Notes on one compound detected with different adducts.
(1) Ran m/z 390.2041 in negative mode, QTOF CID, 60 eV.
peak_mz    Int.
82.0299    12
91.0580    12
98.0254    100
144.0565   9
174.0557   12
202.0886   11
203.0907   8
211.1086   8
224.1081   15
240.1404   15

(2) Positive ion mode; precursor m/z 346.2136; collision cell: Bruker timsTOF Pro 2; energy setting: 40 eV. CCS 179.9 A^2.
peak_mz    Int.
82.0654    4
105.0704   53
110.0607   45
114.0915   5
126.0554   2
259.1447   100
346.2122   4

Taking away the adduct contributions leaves 345.2059 from 390.2041 as [M+HCOO]-; 345.2063 from 346.2136 as [M+H]+.
1. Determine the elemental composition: C19H27N3O3
2. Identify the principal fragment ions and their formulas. from the [M+H]+ precursor, 259.1447 C15H19N2O2+, 114.0915 C6H12NO+, 110.0607 C6H8NO+, 105.0704 C8H9+, 82.0654 C5H8N+
3. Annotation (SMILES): Cc1ccccc1CNC(=O)C1CC(=O)N(CCN2CCOCC2)C1
